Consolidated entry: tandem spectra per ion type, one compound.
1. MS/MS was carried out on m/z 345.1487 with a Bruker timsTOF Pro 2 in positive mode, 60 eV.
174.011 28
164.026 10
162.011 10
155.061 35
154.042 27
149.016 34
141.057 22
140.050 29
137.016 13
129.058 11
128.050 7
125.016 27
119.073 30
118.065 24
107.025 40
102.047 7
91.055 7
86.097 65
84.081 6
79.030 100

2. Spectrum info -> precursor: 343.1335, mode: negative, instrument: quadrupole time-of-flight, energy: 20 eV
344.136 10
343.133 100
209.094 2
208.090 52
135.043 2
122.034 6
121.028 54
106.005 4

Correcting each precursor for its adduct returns 344.1414 from 345.1487 as [M+H]+; 344.1408 from 343.1335 as [M-H]-.
Based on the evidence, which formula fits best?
C18H21ClN4O
Main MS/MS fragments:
from the [M-H]- precursor, 208.090 C12H15ClN-, 106.005 C4N3O-
Annotated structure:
Cc1nc(C#N)c(NCC(c2ccccc2Cl)N2CCCCC2)o1
